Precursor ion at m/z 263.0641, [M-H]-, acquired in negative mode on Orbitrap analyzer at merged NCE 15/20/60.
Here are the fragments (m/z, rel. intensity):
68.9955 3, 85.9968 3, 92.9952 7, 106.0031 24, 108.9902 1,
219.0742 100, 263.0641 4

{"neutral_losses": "CO2 (carbon dioxide) to 219.0742", "formula": "C10H11F3N2O3", "smiles": "O=C(O)c1cnn(C2CCCOC2)c1C(F)(F)F"}
